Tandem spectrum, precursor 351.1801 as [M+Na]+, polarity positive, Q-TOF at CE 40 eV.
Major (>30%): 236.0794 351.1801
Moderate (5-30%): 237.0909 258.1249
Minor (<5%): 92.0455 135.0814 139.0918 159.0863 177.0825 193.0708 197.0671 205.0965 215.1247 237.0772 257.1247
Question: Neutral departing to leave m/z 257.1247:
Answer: C5H6N2
Question: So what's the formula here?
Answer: C18H24N4O2
Question: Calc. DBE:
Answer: 9
Question: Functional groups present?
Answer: alcohol, urea, benzene ring, piperidine, pyrazole
Question: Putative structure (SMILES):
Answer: CC(NC(=O)N1CCCC(CO)C1)c1cccc(-n2cccn2)c1
